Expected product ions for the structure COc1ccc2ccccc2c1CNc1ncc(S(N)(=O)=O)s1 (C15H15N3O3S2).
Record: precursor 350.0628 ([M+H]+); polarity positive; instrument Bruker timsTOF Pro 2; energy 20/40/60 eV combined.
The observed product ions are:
strong (>30%): 141.0705 [C11H9+] 171.0814 [C12H11O+]
medium (5-30%): 115.0547 [C9H7+]
weak (<5%): 128.0625 [C10H8+] 143.0863 [C11H11+] 191.9904
CCS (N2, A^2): 180.2
